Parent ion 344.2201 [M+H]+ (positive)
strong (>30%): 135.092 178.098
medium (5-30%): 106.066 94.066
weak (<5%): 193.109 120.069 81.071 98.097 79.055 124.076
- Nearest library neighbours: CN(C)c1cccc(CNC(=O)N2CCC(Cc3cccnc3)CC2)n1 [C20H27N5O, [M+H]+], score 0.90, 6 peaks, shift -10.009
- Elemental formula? C17H25N7O
- Which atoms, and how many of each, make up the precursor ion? C17H26N7O+
- Which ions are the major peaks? 178.098 C9H12N3O+; 135.092 C8H11N2+; 106.066 C7H8N+
- What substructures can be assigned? urea, pyridine, piperidine
- SMILES: CN(C)c1cccc(CNC(=O)N2CCC(Cn3cncn3)CC2)n1
- Which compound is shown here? N-{[6-(dimethylamino)pyridin-2-yl]methyl}-4-[(1H-1,2,4-triazol-1-yl)methyl]piperidine-1-carboxamide
- MS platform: Bruker timsTOF Pro 2
- Collision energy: 40 eV
- Collision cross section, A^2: 174.0
